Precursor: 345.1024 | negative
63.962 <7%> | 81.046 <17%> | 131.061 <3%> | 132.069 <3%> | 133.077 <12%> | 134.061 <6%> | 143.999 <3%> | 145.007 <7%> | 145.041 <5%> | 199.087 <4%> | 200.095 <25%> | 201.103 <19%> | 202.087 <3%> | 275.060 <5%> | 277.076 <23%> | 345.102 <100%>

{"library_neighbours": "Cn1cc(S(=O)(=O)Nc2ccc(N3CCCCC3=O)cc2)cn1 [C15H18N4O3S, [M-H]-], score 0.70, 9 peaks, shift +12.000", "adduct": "[M-H]-", "candidate_formulas": "C16H18N4O3S (-0.8 ppm), C9H24ClN6O2PS (-3.1 ppm), C13H24F2O4S2 (+3.7 ppm); 43 CHNOPSFCl formulas within 5 ppm", "formula": "C16H18N4O3S", "fragments": "277.076 C12H13N4O2S-, 201.103 C12H13N2O-, 133.077 C8H9N2-, 81.046 C4H5N2-, 63.962 O2S-", "rdbe": "10", "smiles": "Cn1cc(S(=O)(=O)Nc2ccc3c(c2)N(C(=O)C2CC2)CC3)cn1", "instrument": "Orbitrap ID-X, MSn scans merged into one pseudo-MS2", "collision_energy": "merged NCE 20/40/45/60"}
